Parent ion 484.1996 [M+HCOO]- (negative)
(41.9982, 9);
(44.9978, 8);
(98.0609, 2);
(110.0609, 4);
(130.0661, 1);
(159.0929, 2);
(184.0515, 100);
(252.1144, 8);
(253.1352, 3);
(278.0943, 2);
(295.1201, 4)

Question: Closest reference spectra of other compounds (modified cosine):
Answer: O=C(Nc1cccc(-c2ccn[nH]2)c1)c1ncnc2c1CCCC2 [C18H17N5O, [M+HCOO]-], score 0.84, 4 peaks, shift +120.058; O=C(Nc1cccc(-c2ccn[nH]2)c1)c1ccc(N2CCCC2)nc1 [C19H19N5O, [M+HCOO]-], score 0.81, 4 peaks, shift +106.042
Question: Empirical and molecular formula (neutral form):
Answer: C26H25N5O2
Question: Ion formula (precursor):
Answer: C27H26N5O4-
Question: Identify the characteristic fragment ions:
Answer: 41.9982 = cyanate
Question: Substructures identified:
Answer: amide; benzene ring; indole; piperidine; furan; pyrimidine
Question: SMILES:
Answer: O=C(NCCc1c[nH]c2ccccc12)C1CCN(c2ncnc3c2oc2ccccc23)CC1
Question: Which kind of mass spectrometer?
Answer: Orbitrap ID-X
Question: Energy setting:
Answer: 60% (normalized)
